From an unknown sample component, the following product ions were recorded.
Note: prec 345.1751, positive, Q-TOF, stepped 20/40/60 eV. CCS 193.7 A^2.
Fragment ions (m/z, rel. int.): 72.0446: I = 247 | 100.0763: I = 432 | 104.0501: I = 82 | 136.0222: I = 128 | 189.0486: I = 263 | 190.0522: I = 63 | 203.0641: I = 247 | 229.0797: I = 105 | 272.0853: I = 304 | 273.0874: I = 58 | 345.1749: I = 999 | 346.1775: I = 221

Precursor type [M+H]+; M(neutral) = 345.1751 - 1.0073 = 344.1678 Da.
My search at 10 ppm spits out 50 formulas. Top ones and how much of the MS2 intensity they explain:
C18H24N4OS +2.2 ppm, 84%
C10H20N10O4 +2.7 ppm, 84%
C15H22F2N4O3 +5.3 ppm, 78%
No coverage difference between C18H24N4OS and C10H20N10O4 was observed; formula = C18H24N4OS (+2.2 ppm, RDBE 9).
Fragment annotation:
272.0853 C14H14N3OS+, loss of diethylamine (C4H11N)
229.0797 C13H13N2S+, loss of C5H12N2O
203.0641 C11H11N2S+, loss of C7H14N2O
189.0486 C10H9N2S+, loss of C8H16N2O
136.0222 C7H6NS+, loss of C11H19N3O
100.0763 C5H10NO+, loss of C13H15N3S
72.0446 C3H6NO+, loss of C15H19N3S
Rough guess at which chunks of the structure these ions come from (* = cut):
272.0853 *C(=O)N1CCC(c2nc(-c3ccncc3)cs2)CC1
229.0797 *CCC(CC*)c1nc(-c2ccncc2)cs1
100.0763 *C(=O)N(CC)CC
We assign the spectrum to N,N-diethyl-4-[4-(pyridin-4-yl)-1,3-thiazol-2-yl]piperidine-1-carboxamide, formula C18H24N4OS, SMILES c1(C2CCN(C(=O)N(CC)CC)CC2)nc(-c2ccncc2)cs1.
